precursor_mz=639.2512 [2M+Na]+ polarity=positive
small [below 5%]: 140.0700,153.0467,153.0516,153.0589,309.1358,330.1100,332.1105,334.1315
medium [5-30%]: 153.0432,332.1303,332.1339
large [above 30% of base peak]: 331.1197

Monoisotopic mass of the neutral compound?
308.1307
Proposed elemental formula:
C14H20N4O2S
Putative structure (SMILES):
CCNS(=O)(=O)C1CCN(Cc2cccc3cn[nH]c23)C1
MS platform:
Bruker timsTOF Pro 2
Collision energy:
stepped 20/40/60 eV
CCS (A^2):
236.6
